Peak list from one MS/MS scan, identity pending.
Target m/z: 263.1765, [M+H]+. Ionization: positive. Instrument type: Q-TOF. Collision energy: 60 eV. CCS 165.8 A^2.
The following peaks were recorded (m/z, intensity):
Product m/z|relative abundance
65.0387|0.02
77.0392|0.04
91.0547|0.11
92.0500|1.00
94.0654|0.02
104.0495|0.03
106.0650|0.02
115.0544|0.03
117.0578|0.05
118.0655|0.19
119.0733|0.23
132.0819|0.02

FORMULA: C15H22N2O2
NAME: N-cyclopropyl-N-(2-hydroxyethyl)-3-[(propan-2-yl)amino]benzamide
SMILES: CC(C)Nc1cccc(C(=O)N(CCO)C2CC2)c1
